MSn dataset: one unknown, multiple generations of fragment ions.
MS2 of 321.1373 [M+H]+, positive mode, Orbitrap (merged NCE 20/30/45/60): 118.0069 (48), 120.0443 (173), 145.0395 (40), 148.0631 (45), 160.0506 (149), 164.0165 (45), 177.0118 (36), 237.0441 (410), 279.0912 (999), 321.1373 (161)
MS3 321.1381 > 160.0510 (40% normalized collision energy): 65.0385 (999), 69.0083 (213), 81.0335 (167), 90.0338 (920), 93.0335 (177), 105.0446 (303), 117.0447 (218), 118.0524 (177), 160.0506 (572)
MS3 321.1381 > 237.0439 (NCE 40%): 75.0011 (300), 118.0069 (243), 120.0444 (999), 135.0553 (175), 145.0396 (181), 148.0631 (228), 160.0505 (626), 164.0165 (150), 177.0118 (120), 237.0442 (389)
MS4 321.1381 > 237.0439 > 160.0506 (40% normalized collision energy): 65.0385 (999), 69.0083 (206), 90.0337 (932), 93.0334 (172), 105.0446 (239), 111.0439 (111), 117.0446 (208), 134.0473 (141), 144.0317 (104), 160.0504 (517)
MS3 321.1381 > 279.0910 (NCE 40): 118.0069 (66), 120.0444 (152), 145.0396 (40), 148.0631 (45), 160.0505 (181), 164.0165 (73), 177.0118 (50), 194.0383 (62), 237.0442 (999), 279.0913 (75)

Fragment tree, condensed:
C15H21N4O2S+ -(C6H12)-> C9H9N4O2S+
C15H21N4O2S+ -(C3H6)-> C12H15N4O2S+
1. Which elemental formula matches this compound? C15H20N4O2S
2. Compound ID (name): 5-(2-isopropoxyanilino)-6-(propylsulfanyl)-1,2,4-triazin-3(2H)-one
3. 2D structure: n1c(Nc2ccccc2OC(C)C)c(SCCC)n[nH]c1=O
